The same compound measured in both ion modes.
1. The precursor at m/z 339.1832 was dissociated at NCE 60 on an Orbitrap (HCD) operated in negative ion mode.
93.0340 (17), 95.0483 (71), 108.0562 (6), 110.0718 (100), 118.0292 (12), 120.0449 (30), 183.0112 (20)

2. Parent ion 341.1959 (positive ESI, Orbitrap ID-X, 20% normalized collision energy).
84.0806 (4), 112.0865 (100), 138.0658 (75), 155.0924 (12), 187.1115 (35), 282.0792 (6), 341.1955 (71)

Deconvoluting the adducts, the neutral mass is 340.1905 from 339.1832 as [M-H]-; 340.1886 from 341.1959 as [M+H]+.
FORMULA: C19H24N4O2
FRAGMENTS: from the [M-H]- precursor, 120.0449 C7H6NO-; 118.0292 C7H4NO-; 110.0718 C5H8N3-; 95.0483 C4H5N3-; 93.0340 C6H5O-
NAME: 1-{3,4-dihydrospiro[1-benzopyran-2,1'-cyclopentan]-4-yl}-3-(1,3-dimethyl-1H-pyrazol-5-yl)urea
SMILES: Cc1cc(NC(=O)NC2CC3(CCCC3)Oc3ccccc32)n(C)n1
